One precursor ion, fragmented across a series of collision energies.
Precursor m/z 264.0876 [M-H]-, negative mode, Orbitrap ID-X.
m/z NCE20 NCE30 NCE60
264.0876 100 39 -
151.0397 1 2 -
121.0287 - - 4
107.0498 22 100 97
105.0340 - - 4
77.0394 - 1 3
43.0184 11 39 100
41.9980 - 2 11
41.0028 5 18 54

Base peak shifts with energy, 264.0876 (C13H14NO5-) first, then 43.0184 (C2H3O-) at the top of the ramp.
1. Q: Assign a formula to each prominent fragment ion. 107.0498 C7H7O-, 43.0184 C2H3O-, 41.9980 CNO-, 41.0028 C2HO-
2. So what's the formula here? C13H15NO5
3. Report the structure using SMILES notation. C1CN(C(=O)OCc2ccccc2)CC(C(=O)O)O1
